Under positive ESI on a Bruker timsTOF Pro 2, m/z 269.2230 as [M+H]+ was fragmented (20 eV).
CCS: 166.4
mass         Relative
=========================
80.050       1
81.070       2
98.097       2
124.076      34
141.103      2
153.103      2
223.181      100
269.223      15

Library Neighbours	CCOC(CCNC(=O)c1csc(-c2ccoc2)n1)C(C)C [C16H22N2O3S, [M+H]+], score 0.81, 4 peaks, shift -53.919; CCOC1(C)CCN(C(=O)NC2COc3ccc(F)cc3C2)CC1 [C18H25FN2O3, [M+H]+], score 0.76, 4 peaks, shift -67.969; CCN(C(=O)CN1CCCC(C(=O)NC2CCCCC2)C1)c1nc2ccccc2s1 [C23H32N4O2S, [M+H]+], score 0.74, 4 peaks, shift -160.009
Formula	C15H28N2O2
Fragments	223.181 C13H23N2O+; 124.076 C7H10NO+
Groups	urea, piperidine, pyrrolidine
Smiles	CCOC(CCNC(=O)N1CC2CCC1C2)C(C)C
